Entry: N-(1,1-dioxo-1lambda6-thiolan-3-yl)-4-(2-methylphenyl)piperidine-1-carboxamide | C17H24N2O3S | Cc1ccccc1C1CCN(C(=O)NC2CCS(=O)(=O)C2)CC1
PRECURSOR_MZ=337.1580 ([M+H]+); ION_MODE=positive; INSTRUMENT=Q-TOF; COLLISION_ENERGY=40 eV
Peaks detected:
mz: 105.0708, 159.1180, 131.0864, 117.0709, 144.0942, 174.0921, 202.1233, 157.1020, 119.0499, 119.0864, 129.0706, 174.1285, 176.1439, 91.0549, 130.0785, 142.0786, 143.0860, 84.0815, 115.0551
height: 100, 89, 44, 26, 21, 14, 12, 10, 6, 6, 6, 5, 5, 4, 4, 4, 3, 3, 2
assignment: C8H9+, C12H15+, C10H11+, C9H9+, C11H12+, C11H12NO+, C13H16NO+, C12H13+, -, C9H11+, C10H9+, C12H16N+, C12H18N+, C7H7+, C10H10+, C11H10+, C11H11+, C5H10N+, C9H7+
Ion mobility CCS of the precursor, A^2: 186.7
